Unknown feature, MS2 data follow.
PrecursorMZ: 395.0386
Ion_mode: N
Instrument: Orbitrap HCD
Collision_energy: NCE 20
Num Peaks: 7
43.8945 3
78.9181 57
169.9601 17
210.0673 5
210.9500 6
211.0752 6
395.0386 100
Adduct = [M-H]-
Formula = C20H17BrN2O2
Smiles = O=C(NNc1ccccc1Br)C(O)(c1ccccc1)c1ccccc1
